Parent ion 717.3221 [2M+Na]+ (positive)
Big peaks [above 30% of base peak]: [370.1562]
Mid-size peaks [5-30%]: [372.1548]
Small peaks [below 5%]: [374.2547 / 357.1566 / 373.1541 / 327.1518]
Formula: C18H25N3O2S
Precursor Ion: C36H50N6NaO4S2+
Fragments: 370.1562 C18H25N3NaO2S+
Instrument: Bruker timsTOF Pro 2
Collision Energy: stepped 20/40/60 eV
Ccs: 267.7
